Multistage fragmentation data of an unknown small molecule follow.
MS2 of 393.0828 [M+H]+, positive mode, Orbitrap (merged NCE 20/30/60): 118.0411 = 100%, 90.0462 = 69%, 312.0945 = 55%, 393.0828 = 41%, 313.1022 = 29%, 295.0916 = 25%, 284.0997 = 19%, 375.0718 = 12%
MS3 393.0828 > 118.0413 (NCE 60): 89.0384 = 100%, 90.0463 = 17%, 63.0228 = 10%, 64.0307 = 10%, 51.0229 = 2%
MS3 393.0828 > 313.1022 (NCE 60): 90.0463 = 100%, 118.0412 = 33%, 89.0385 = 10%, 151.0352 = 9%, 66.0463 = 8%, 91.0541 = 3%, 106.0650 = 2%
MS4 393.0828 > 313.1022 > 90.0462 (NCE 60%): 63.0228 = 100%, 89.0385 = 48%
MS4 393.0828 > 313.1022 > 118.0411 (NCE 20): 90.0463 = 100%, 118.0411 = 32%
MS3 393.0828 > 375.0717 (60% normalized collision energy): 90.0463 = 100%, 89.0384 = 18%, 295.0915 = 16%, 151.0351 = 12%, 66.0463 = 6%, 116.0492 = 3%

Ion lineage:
C17H15F2N4O3S+ -(H2NO2S)-> C17H13F2N3O+
C17H15F2N4O3S+ -(H2O)-> C17H13F2N4O2S+
Q: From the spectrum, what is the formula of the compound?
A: C17H14F2N4O3S
Q: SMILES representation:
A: NS(=O)(=O)Cc1ccc(C(=O)Nc2cc(-c3cc(F)cc(F)c3)[nH]n2)cc1
